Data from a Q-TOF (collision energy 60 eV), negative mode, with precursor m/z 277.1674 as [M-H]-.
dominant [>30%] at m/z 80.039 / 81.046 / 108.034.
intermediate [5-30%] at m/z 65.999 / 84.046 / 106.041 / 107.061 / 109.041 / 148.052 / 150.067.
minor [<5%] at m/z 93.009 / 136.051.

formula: C14H22N4O2
smiles: C(C(C)C)N1CCN(C(=O)c2cn[nH]c2C)C(C)C1=O
name: 3-methyl-4-(5-methyl-1H-pyrazole-4-carbonyl)-1-(2-methylpropyl)piperazin-2-one
